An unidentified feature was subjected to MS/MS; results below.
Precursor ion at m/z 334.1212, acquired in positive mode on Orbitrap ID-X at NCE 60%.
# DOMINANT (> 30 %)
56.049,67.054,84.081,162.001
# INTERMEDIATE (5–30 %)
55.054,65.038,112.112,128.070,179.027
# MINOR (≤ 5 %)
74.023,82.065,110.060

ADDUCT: [M+H]+
FORMULA: C16H19N3O3S
GROUPS: carbamate; benzene ring; piperidine; pyrimidine
SMILES: CCOC(=O)N1CCC(n2c(=S)[nH]c3ccccc3c2=O)CC1
